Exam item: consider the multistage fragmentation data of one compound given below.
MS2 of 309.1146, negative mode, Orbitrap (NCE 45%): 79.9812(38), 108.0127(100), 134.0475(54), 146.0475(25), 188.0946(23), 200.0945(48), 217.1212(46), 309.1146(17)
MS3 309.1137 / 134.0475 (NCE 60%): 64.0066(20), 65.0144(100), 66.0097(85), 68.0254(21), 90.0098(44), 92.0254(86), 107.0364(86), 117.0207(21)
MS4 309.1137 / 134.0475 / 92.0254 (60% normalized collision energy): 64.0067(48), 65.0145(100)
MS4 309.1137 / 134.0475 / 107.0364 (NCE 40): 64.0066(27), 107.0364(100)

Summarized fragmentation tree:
C12H17N6O2S-, minus C7H13NO2S gives C5H4N5-, minus CH2N2 gives C4H2N3-
C12H17N6O2S-, minus C7H13NO2S gives C5H4N5-, minus CHN gives C4H3N4-
1. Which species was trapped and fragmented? [M-H]-
2. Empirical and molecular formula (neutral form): C12H18N6O2S
3. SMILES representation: CCS(=O)(=O)NC1CCN(c2ncnc3nc[nH]c23)CC1
